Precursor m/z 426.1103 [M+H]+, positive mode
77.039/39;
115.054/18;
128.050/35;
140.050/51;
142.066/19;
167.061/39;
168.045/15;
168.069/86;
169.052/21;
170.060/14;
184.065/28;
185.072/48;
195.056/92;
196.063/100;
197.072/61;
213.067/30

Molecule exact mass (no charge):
425.1021
Formula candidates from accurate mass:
C14H13F6N7O2 (-1.1 ppm), C19H18F3N3O3S (+2.2 ppm), C12H23Cl2F2N5O5 (-3.3 ppm), C21H19ClF3NO3 (+5.8 ppm), C14H27ClF2NO5PS (+6.1 ppm); 225 CHNOPSFCl formulas within 10 ppm
Chemical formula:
C19H18F3N3O3S
Give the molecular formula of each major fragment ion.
196.063 C12H8N2O+; 77.039 C6H5+
Notable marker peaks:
77.039 = phenyl
What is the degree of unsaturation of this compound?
11
Translate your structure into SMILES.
CC1(C)C(C(F)(F)F)CCN1S(=O)(=O)c1cnc2onc(-c3ccccc3)c2c1
What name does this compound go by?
2,2-dimethyl-1-({3-phenyl-[1,2]oxazolo[5,4-b]pyridin-5-yl}sulfonyl)-3-(trifluoromethyl)pyrrolidine
Which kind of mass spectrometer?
Bruker timsTOF Pro 2
Which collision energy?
60 eV
CCS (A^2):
191.5
